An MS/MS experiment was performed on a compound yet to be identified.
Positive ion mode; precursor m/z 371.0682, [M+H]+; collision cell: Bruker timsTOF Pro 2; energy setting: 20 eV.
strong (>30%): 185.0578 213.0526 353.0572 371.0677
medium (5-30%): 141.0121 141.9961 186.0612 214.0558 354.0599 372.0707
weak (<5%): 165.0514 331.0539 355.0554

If [M+H]+ is correct, the neutral compound is 371.0682 - 1.0073 = 370.0609 Da.
Q: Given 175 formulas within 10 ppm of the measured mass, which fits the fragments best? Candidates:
C13H14F4N2O4S -0.3 ppm, 89%
C12H17Cl2FN4O4 -0.4 ppm, 89%
C12H15N6O4PS -1.0 ppm, 89%
C10H18N4O7S2 -2.1 ppm, 89%
C16H13F3N2O3S +2.8 ppm, 89%
Same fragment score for C16H13F3N2O3S and C10H18N4O7S2; reported formula C16H13F3N2O3S (error +2.8 ppm, RDBE 10).
Fragment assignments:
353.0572 C16H12F3N2O2S+, loss of water (H2O)
213.0526 C11H8F3O+, loss of C5H6N2O2S
185.0578 C10H8F3+, loss of C6H6N2O3S
141.9961 C5H4NO2S+, loss of C11H10F3NO
141.0121 C5H5N2OS+, loss of C11H9F3O2
Output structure O=C(O)c1csc(CNC(=O)C2(c3cccc(C(F)(F)F)c3)CC2)n1, formula C16H13F3N2O3S.
